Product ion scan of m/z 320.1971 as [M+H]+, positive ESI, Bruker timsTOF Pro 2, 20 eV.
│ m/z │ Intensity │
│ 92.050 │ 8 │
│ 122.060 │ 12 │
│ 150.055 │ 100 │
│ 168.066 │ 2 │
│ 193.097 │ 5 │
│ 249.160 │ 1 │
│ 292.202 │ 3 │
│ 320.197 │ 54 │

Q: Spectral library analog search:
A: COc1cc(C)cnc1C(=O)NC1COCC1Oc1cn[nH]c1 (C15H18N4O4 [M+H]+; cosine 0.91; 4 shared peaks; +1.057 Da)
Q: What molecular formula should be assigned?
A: C17H25N3O3
Q: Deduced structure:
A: COc1cc(C)cnc1C(=O)N1CCN(CC(C)C)C(=O)C1C
